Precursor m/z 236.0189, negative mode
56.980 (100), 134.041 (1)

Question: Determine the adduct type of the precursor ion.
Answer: [M-H]-
Question: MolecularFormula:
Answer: C11H8FNO2S
Question: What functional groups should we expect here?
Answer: carboxylic acid; benzene ring; thiazole; aryl fluoride
Question: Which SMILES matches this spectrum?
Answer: O=C(O)c1cnc(Cc2ccccc2F)s1
Question: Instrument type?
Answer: Orbitrap ID-X
Question: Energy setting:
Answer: NCE 60%
